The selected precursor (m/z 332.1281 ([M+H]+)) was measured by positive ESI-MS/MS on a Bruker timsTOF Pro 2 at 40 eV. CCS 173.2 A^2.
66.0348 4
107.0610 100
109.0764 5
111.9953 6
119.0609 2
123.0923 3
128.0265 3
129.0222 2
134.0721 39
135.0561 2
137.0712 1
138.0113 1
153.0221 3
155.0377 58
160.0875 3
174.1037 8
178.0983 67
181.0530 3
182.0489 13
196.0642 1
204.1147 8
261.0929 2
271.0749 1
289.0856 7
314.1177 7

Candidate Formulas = C12H19FN5O3P (-0.4 ppm), C16H18ClN5O (+2.5 ppm), C15H19F2NO5 (-7.0 ppm); 60 CHNOPSFCl formulas within 10 ppm
Formula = C16H18ClN5O
Precursor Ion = C16H19ClN5O+
Name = 4-[4-(5-chloropyridin-2-yl)piperazine-1-carbonyl]-2,6-dimethylpyrimidine
Smiles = Cc1cc(C(=O)N2CCN(c3ccc(Cl)cn3)CC2)nc(C)n1
